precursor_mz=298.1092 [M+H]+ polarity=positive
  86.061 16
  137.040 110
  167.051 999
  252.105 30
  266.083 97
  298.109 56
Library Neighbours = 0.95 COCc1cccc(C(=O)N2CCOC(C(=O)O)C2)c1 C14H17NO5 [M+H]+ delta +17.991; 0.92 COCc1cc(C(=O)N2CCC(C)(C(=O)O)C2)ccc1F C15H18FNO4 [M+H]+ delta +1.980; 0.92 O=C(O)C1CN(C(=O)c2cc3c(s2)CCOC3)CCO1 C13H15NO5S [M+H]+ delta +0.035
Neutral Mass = 297.1013
Formula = C14H16FNO5
Neutral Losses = CH4O (methanol) to 266.083
Name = 4-[4-fluoro-3-(methoxymethyl)benzoyl]morpholine-2-carboxylic acid
Smiles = COCc1cc(C(=O)N2CCOC(C(=O)O)C2)ccc1F
Instrument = Bruker timsTOF Pro 2
Collision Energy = 20 eV
Ccs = 165.0
